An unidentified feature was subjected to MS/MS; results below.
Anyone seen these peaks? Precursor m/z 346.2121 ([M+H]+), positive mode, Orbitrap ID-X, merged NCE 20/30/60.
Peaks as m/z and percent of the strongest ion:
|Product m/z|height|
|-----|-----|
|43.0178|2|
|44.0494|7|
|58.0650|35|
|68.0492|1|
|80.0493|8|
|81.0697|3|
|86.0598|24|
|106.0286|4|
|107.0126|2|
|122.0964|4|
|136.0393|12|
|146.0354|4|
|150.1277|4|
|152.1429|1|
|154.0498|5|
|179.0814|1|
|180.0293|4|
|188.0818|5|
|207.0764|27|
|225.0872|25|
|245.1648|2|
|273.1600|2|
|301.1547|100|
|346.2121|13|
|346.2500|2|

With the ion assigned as [M+H]+, the free molecule has mass 346.2121 - 1.0073 = 345.2048.
With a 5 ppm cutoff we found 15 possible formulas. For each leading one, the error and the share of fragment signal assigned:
C9H25F2N9O3 -0.1 ppm, 73%
C17H29F2N3S -0.6 ppm, 69%
C19H27N3O3 -1.2 ppm, 88%
C10H29FN7O3P -1.5 ppm, 70%
C19H27N3O3 (-1.2 ppm, RDBE 8) gives the best fit to the product ions.
Annotated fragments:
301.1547 C17H21N2O3+, loss of dimethylamine or ethylamine (C2H7N)
207.0764 C10H11N2O3+, loss of C9H17N
188.0818 C10H10N3O+, loss of C9H18O2
136.0393 C7H6NO2+, loss of C12H22N2O
122.0964 C8H12N+, loss of C11H16N2O3
86.0598 C4H8NO+, loss of C15H20N2O2
80.0493 C5H6N+, loss of C14H22N2O3
58.0650 C3H8N+, loss of C16H20N2O3
44.0494 C2H6N+, loss of C17H22N2O3
Possible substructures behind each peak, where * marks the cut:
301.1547 *C(=O)Cn1cccc(C(=O)N2CCCC(C3CCC3)C2)c1=O
207.0764 *C(=O)c1cccn(CC(=O)N(C)C)c1=O
86.0598 *CC(=O)N(C)C
80.0493 *C1CCCN(*)C1
Best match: O=C(Cn1cccc(C(=O)N2CCCC(C3CCC3)C2)c1=O)N(C)C [C19H27N3O3]
